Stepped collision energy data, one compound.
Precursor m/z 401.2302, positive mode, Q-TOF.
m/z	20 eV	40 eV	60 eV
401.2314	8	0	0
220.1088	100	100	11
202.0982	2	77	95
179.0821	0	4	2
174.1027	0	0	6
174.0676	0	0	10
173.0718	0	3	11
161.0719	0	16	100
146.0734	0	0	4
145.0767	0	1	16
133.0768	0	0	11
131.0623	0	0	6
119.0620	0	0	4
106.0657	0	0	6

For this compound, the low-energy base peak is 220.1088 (C11H14N3O2+) and the high-energy base peak is 161.0719 (C9H9N2O+).
PRECURSOR_TYPE: [M+H]+
Assigned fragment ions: 220.1088 C11H14N3O2+, 202.0982 C11H12N3O+, 173.0718 C10H9N2O+, 161.0719 C9H9N2O+, 145.0767 C9H9N2+, 133.0768 C8H9N2+
Top-ranked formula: C20H28N6O3
Give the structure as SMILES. CC(=O)NCC1CCn2ncc(C(=O)NC(c3nc(C4CC4)no3)C(C)C)c2C1
